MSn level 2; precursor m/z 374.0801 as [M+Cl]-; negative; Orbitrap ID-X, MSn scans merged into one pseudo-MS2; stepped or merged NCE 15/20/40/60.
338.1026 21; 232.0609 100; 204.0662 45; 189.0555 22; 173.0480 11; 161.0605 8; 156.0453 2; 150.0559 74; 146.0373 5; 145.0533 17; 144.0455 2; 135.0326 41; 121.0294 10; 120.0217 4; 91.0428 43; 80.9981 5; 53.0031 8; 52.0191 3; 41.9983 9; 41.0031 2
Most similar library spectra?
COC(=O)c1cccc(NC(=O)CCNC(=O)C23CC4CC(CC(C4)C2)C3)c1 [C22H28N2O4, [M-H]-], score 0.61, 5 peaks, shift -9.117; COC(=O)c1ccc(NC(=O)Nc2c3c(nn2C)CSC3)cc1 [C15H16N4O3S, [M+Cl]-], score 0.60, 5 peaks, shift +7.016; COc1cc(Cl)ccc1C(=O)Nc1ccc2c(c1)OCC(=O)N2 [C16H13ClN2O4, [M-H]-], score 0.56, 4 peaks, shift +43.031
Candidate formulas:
C19H17NO5 (+0.1 ppm), C12H20ClF2N5S (+3.2 ppm), C20H13N5O (-3.9 ppm); 35 CHNOPSFCl formulas within 5 ppm
What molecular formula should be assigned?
C19H17NO5
Assign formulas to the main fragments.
232.0609 C12H10NO4-, 204.0662 C11H10NO3-, 150.0559 C8H8NO2-, 135.0326 C7H5NO2-, 91.0428 C6H5N-
Which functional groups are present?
ester, lactone, amide, methoxy, benzene ring
Structure, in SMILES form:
COC(=O)c1ccc(NC(=O)C2CC(=O)OC2c2ccccc2)cc1
